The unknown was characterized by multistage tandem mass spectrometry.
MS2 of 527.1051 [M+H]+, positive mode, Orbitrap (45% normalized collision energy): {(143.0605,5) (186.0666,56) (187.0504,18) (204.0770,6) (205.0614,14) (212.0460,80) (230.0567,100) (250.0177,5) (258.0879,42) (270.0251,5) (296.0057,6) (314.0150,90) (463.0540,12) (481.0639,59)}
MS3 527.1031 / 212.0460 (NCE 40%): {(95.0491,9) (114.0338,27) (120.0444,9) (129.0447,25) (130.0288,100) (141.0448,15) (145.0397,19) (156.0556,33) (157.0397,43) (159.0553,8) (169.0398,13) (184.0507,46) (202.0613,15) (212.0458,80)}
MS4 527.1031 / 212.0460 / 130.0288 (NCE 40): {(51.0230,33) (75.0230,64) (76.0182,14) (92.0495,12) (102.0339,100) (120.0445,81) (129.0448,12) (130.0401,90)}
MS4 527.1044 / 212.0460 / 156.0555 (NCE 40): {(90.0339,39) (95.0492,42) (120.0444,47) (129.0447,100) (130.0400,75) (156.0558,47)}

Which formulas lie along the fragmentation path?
C24H18ClF2N6O4+, minus C13H12ClF2N3O2 gives C11H6N3O2+, minus C2O2 gives C9H6N3+
{"formula": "C24H17ClF2N6O4", "smiles": "CCOC(=O)c1cnn(-c2ccccc2)c1NC(=O)c1cc2nc(-c3ccco3)cc(C(F)(F)Cl)n2n1", "name": "Mycro3"}
